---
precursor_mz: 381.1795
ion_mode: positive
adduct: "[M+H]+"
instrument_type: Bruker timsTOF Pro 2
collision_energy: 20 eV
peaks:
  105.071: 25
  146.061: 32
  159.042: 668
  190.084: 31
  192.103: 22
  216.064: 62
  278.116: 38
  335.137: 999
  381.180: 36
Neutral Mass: 380.1712
Fragments: 335.137 C18H18F3N2O+; 216.064 C10H9F3NO+; 159.042 C8H6F3+
Neutral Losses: C2H6O (ethanol) to 335.137
Formula: C20H23F3N2O2
Smiles: O=C(NCc1ccccc1COCC)N(C)Cc1ccc(C(F)(F)F)cc1
Name: 3-{[2-(ethoxymethyl)phenyl]methyl}-1-methyl-1-{[4-(trifluoromethyl)phenyl]methyl}urea
